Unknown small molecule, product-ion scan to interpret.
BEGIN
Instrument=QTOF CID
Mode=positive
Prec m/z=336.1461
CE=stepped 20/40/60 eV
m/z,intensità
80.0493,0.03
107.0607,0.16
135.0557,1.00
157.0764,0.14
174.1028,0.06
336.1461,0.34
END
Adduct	[M+H]+
Neutral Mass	335.1382
Precursor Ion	C18H18N5O2+
Fragments	157.0764 C10H9N2+; 135.0557 C7H7N2O+; 107.0607 C6H7N2+
Formula	C18H17N5O2
Rdbe	13
Groups	amide; benzene ring; pyridine; pyrazole
Smiles	Cc1ccncc1NC(=O)C(=O)NCc1cccc(-n2cccn2)c1
Name	N-(4-methylpyridin-3-yl)-N'-{[3-(1H-pyrazol-1-yl)phenyl]methyl}ethanediamide
